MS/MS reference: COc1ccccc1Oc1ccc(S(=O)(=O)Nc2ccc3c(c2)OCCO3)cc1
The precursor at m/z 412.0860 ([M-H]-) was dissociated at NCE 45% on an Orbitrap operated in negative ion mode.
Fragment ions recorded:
mz=384.0561 abundance=100.0 label=C19H14NO6S-; mz=356.0612 abundance=41.4 label=C18H14NO5S-; mz=263.0387 abundance=32.4 label=C13H11O4S-; mz=181.9918 abundance=33.0 label=C7H4NO3S-; mz=162.0395 abundance=12.1; mz=118.0299 abundance=41.0 label=C7H4NO-
